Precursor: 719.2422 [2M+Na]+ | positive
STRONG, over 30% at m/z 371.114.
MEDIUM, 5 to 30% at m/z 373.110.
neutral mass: 348.1256
formula: C16H20N4O3S
instrument: Bruker timsTOF Pro 2
collision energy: 20 eV
ccs: 249.6
